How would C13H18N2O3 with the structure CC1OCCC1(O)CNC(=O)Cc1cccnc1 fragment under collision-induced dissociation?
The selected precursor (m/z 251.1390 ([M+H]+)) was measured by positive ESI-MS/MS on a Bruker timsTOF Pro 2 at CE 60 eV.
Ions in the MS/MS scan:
above 30% of base peak | 92.050,93.058,120.045
5-30% | 65.039,67.041
below 5% | 78.034
